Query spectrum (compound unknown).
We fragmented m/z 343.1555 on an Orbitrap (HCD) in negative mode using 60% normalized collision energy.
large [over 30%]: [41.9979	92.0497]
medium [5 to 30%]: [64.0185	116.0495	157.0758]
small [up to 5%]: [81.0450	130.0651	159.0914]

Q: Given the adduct [M-H]-, what is the neutral mass? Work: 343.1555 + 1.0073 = 344.1628 Da.
26 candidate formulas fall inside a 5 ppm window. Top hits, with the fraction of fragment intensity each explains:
C13H24N6O3S -0.8 ppm, 100%
C11H18F2N10O -1.6 ppm, 100%
C21H20N4O -2.7 ppm, 100%
C14H25N4O4P +4.2 ppm, 100%
Result: C21H20N4O (-2.7 ppm, RDBE 14). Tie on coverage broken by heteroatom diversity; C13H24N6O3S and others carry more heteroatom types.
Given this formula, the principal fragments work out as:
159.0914 C10H11N2-, loss of C11H8N2O
157.0758 C10H9N2-, loss of C11H10N2O
116.0495 C8H6N-, loss of C13H13N3O
64.0185 C4H2N-, loss of C17H17N3O
41.9979 CNO-, loss of C20H19N3; cyanate
Putative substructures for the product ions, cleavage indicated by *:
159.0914 *NCCc1c[nH]c2ccccc12
157.0758 *c1c(C)cnn1-c1ccccc1
116.0495 *c1c[nH]c2ccccc12
Best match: N-[2-(1H-indol-3-yl)ethyl]-4-methyl-1-phenyl-1H-pyrazole-5-carboxamide (C21H20N4O), SMILES Cc1cnn(-c2ccccc2)c1C(=O)NCCc1c[nH]c2ccccc12
